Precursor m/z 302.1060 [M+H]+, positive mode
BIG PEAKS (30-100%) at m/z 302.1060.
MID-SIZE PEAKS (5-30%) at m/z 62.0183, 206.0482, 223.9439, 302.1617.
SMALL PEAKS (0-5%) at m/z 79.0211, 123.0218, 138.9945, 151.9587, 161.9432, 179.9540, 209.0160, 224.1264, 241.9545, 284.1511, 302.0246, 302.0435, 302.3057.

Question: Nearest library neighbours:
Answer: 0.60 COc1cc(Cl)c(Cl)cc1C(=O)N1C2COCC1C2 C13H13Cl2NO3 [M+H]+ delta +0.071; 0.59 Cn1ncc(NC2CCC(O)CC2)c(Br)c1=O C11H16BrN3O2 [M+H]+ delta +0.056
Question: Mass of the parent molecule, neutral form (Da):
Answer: 301.0982
Question: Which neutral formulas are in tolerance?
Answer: C16H16ClN3O (+1.8 ppm), C8H14F3N5O4 (-3.5 ppm), C14H12FN5O2 (+4.1 ppm); 17 CHNOPSFCl formulas within 5 ppm
Question: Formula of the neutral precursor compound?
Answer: C16H16ClN3O
Question: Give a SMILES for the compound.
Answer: O=C(Nc1cnc(-c2cccc(Cl)c2)nc1)C1CCCC1
Question: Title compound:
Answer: N-[2-(3-chlorophenyl)pyrimidin-5-yl]cyclopentanecarboxamide
Question: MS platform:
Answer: Orbitrap ID-X
Question: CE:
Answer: NCE 20%
